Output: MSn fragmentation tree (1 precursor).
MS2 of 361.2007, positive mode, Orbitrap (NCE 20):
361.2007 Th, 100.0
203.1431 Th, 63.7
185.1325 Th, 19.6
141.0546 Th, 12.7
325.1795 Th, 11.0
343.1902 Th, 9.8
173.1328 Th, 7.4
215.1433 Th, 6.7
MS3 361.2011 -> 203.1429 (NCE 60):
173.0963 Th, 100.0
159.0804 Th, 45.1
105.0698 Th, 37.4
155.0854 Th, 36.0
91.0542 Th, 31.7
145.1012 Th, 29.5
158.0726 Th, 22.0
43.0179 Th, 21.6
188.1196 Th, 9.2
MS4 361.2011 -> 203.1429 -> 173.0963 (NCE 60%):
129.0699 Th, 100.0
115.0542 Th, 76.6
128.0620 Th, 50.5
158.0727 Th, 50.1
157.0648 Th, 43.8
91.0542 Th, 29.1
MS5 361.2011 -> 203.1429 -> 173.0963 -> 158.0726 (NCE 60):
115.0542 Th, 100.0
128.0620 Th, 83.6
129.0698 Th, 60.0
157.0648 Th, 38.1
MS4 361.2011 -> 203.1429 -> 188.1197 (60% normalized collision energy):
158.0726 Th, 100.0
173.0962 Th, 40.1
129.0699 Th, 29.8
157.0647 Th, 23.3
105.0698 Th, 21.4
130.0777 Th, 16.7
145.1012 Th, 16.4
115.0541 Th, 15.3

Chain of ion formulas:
C21H29O5+ -(C7H10O4)-> C14H19O+ -(C2H6)-> C12H13O+ -(CH3)-> C11H10O+
C21H29O5+ -(C7H10O4)-> C14H19O+ -(CH3)-> C13H16O+
{"adduct": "[M+H]+", "formula": "C21H28O5", "smiles": "C1(C)CC(=O)C2=C(O1)OC1(C)CCC3C(C)(C)C4OC4C(=O)C3(C)C1C2"}
